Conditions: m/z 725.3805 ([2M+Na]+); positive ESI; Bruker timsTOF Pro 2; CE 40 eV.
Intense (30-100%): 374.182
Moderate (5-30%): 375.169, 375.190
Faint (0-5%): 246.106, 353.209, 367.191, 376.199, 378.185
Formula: C21H25N3O2
Any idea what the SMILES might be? c1cc(NC(C)C(=O)N(C)Cc2ccccc2)ccc1N1CCCC1=O
